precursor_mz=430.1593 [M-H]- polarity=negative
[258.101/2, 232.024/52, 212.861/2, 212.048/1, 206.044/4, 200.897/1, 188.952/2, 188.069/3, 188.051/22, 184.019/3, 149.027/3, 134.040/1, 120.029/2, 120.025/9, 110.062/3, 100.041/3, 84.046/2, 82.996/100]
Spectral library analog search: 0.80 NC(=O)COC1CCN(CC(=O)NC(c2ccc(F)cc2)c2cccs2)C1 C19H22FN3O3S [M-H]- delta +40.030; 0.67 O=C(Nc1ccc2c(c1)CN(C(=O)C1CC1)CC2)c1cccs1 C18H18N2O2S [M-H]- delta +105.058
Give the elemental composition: C22H26FN3O3S
Formula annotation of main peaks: 232.024 C12H7FNOS-, 206.044 C11H9FNS-, 120.025 C7H3FN-, 100.041 C4H6NO2-, 82.996 C4H3S-
How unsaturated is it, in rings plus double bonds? 11
Any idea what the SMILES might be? C1COC(C(=O)N2CCN(CC(=O)NC(c3ccc(F)cc3)c3cccs3)CC2)C1
Title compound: N-[(4-fluorophenyl)(thiophen-2-yl)methyl]-2-[4-(oxolane-2-carbonyl)piperazin-1-yl]acetamide
Instrument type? Bruker timsTOF Pro 2
CE: 60 eV
Collision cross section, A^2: 215.9
